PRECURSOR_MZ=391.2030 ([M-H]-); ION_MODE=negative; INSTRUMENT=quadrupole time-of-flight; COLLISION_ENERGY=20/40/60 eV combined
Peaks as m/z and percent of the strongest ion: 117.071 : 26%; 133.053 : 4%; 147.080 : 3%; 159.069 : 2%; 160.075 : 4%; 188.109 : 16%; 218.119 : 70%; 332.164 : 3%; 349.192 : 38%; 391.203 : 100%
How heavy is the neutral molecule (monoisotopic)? 392.2100. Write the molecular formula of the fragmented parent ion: C24H27N2O3-. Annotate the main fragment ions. 349.192 C22H25N2O2-; 218.119 C13H16NO2-; 117.071 C9H9-. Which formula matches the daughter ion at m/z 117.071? C9H9-. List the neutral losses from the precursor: C2H2O (ketene) to 349.192. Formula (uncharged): C24H28N2O3. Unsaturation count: 12. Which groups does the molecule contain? amide, methoxy, benzene ring. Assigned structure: COc1cccc(C2(CNC(=O)CC3c4ccccc4CCN3C(C)=O)CC2)c1.
